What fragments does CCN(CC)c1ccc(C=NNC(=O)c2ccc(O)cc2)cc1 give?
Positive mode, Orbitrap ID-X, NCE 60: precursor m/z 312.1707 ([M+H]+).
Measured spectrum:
- >30%: 121.0281 [C7H5O2+] 131.0601 [C8H7N2+] 175.1233 [C11H15N2+]
- 5-30%: 79.0538 [C6H7+] 105.0695 [C8H9+] 118.0649 [C8H8N+] 120.0805 [C8H10N+] 133.0885 [C9H11N+] 145.0760 [C9H9N2+] 146.0838 [C9H10N2+] 159.0917 [C10H11N2+] 161.1074 [C10H13N2+]
